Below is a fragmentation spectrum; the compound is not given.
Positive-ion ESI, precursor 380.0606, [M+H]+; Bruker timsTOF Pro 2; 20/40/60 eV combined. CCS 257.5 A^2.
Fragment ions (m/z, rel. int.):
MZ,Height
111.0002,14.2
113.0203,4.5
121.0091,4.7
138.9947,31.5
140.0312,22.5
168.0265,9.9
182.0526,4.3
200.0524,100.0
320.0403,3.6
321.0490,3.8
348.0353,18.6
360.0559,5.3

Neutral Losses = CH4O (methanol) to 348.0353
Formula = C17H12ClF2N3O3
Smiles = COC(=O)c1cc(NCc2noc(-c3cccc(Cl)c3)n2)c(F)cc1F
